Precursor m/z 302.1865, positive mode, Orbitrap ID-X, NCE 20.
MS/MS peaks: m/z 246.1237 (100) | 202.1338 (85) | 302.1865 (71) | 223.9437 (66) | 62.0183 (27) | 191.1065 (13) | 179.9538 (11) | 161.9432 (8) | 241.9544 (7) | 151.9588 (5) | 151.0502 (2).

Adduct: [M+H]+
Formula: C17H23N3O2
Smiles: CC(C)(C)OC(=O)N1CCCC(c2nc3ccccc3[nH]2)C1
